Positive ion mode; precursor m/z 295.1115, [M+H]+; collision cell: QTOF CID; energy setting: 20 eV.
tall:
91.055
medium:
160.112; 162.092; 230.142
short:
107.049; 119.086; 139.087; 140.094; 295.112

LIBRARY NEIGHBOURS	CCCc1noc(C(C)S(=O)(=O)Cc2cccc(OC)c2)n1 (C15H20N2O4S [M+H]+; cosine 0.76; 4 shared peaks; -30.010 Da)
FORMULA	C14H18N2O3S
FRAGMENTS	91.055 C7H7+
SMILES	CC(C)c1noc(C(C)S(=O)(=O)Cc2ccccc2)n1
